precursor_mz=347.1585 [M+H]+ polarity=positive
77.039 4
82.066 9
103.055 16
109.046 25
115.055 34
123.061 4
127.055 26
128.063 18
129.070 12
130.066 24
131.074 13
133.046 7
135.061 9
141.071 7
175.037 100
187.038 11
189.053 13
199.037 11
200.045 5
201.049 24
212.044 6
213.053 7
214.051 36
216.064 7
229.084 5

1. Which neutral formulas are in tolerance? C16H21F3N2O3 (+2.3 ppm), C21H24ClFO (+3.6 ppm), C11H22ClF3N6O (+4.8 ppm), C16H24ClF5 (+7.4 ppm), C22H19FN2O (+8.9 ppm); 66 CHNOPSFCl formulas within 10 ppm
2. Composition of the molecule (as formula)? C16H21F3N2O3
3. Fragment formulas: 189.053 C9H8F3O+; 175.037 C8H6F3O+; 129.070 C10H9+
4. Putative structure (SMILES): CCNC(=O)N1CCC(O)(Cc2ccc(OC(F)(F)F)cc2)CC1
5. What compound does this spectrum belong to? N-ethyl-4-hydroxy-4-{[4-(trifluoromethoxy)phenyl]methyl}piperidine-1-carboxamide
6. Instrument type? Bruker timsTOF Pro 2
7. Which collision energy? 60 eV
8. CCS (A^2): 183.8
